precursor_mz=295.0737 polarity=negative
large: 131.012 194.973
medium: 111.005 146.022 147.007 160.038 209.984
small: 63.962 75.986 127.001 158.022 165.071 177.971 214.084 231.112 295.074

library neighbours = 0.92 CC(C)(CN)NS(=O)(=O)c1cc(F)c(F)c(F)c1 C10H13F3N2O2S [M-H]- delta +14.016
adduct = [M-H]-
neutral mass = 296.0806
candidate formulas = C10H18Cl2N4O2 (+1.0 ppm), C11H15F3N2O2S (+1.2 ppm), C13H16ClF3O2 (+6.4 ppm); 49 CHNOPSFCl formulas within 10 ppm
formula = C11H15F3N2O2S
groups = primary amine, sulfonamide, benzene ring, aryl fluoride
smiles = CCCC(N)CNS(=O)(=O)c1cc(F)c(F)c(F)c1
instrument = Bruker timsTOF Pro 2
collision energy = 40 eV
ccs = 160.8
